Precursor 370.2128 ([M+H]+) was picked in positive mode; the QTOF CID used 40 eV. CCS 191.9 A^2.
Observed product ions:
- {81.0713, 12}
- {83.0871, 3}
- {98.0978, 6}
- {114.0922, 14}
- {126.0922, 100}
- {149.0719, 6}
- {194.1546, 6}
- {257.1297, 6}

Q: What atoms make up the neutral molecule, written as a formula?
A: C21H27N3O3
Q: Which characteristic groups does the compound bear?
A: amide; phenol; benzene ring
Q: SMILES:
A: Cc1cc(-c2noc(C3CCC(NC(=O)C4CCCC4)CC3)n2)ccc1O
Q: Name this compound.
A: N-{4-[3-(4-hydroxy-3-methylphenyl)-1,2,4-oxadiazol-5-yl]cyclohexyl}cyclopentanecarboxamide
